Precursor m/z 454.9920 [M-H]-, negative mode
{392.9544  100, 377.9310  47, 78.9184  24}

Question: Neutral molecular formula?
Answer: C17H15BrClFN4O3
Question: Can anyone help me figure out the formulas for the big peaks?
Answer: 392.9544 C15H8BrClFN4O-, 78.9184 Br-
Question: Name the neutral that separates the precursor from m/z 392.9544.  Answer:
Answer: C2H6O2
Question: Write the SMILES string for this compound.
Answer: Cn1cnc2c(F)c(Nc3ccc(Br)cc3Cl)c(C(=O)NOCCO)cc21
Question: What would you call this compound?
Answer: Selumetinib
Question: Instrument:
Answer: Orbitrap ID-X
Question: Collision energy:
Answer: NCE 30
